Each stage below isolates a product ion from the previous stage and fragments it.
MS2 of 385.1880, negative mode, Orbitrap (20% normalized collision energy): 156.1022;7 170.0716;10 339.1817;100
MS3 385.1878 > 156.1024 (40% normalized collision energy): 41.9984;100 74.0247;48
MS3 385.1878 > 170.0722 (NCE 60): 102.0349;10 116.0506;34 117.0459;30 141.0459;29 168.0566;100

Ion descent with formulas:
C20H25N4O4- -(C12H11N3O2)-> C8H14NO2-
C20H25N4O4- -(C10H17NO4)-> C10H8N3-
{"adduct": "[M+HCOO]-", "formula": "C19H24N4O2", "smiles": "O=C(COC1CCCCC1)N1CCc2[nH]cnc2C1c1cccnc1"}
